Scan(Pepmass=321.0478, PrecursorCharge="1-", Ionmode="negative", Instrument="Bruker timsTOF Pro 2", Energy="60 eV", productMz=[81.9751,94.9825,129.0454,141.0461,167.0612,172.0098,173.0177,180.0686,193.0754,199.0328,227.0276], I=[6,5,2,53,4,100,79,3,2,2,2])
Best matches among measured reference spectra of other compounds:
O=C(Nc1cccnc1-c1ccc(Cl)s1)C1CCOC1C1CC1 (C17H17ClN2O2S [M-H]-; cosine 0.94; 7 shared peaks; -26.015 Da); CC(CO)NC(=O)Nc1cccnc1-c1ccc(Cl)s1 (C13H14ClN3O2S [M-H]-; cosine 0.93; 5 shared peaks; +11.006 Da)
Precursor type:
[M-H]-
Molecular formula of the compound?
C15H15ClN2O2S
Which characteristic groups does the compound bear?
amide; pyridine; thiophene; aryl chloride
Candidate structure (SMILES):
c1ccc(NC(=O)C2CCOCC2)c(-c2ccc(Cl)s2)n1
